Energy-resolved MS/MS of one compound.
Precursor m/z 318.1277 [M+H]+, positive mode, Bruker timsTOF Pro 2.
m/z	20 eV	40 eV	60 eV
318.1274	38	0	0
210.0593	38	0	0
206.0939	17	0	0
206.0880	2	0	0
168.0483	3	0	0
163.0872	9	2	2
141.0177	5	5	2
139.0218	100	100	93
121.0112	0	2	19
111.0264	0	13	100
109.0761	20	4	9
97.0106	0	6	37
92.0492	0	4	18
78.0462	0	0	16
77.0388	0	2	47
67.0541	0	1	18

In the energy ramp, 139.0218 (C7H7OS+) starts as the base peak and 111.0264 (C6H7S+) ends as it.
FORMULA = C16H19N3O2S
NAME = 3-[(3-ethylthiophen-2-yl)formamido]-N-[(pyridin-3-yl)methyl]propanamide
SMILES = CCc1ccsc1C(=O)NCCC(=O)NCc1cccnc1
